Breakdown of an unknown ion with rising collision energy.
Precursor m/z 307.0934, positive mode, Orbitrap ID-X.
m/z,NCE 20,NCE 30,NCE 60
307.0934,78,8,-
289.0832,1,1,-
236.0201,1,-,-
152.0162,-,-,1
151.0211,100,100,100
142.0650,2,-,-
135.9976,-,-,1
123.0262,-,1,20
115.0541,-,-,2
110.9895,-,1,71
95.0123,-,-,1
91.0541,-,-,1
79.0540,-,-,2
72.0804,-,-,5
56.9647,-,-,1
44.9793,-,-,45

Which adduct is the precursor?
[M+H]+
Formula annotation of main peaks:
151.0211 C8H7OS+; 123.0262 C7H7S+; 44.9793 CHS+
Identify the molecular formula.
C15H18N2OS2
Annotated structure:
CSc1ccccc1C(=O)Nc1nc(C(C)(C)C)cs1
